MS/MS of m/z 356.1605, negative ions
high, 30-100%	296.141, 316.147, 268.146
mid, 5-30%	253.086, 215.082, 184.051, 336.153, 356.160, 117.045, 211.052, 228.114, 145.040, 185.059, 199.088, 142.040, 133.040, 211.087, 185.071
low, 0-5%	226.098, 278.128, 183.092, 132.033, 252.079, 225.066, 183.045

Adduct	[M-H]-
Candidate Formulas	C17H22F3N3O2 (+3.8 ppm), C20H19N7 (-6.8 ppm), C13H25F2N3O6 (-9.4 ppm); 53 CHNOPSFCl formulas within 10 ppm
Formula	C17H22F3N3O2
Groups	amide, lactam, aniline nitrogen, benzene ring, trifluoromethyl
Smiles	CC1CN(CC(=O)N(CC(F)(F)F)C(C)C)c2ccccc2NC1=O
Instrument	Bruker timsTOF Pro 2
Collision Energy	stepped 20/40/60 eV
Ccs	173.8
